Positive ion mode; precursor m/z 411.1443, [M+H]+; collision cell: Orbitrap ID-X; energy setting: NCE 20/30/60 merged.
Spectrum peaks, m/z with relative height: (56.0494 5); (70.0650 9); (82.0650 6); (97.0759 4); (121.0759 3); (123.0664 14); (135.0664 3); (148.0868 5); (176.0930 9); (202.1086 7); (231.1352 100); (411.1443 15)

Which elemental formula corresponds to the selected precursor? C19H20ClN8O+
Q: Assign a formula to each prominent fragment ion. 231.1352 C11H15N6+, 202.1086 C10H12N5+, 176.0930 C8H10N5+, 135.0664 C6H7N4+, 97.0759 C5H9N2+, 82.0650 C5H8N+, 70.0650 C4H8N+, 56.0494 C3H6N+
Assignment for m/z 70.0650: C4H8N+
What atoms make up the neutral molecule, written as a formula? C19H19ClN8O
Tentative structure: Cc1nc2cncc(N3CCN(Cc4nc5ccc(Cl)cc5c(=O)[nH]4)CC3)n2n1
